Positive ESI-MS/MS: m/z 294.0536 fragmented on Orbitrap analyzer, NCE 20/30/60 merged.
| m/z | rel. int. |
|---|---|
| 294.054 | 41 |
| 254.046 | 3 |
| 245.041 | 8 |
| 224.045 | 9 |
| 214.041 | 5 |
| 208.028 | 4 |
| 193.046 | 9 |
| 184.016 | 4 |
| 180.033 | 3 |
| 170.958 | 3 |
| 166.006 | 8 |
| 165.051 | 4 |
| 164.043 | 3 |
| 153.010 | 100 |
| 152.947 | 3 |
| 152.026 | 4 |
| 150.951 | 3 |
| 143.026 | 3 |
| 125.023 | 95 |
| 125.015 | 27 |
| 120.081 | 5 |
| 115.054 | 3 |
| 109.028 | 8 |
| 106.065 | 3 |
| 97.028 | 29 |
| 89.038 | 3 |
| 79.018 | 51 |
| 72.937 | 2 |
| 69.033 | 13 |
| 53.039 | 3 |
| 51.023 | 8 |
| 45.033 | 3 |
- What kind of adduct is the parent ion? [M+H]+
- Formula: C14H12ClNO4
- Which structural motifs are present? carboxylic acid, amide, benzene ring, furan, aryl chloride
- Top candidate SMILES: Cc1cc(Cl)ccc1C(=O)NCc1ccc(C(=O)O)o1
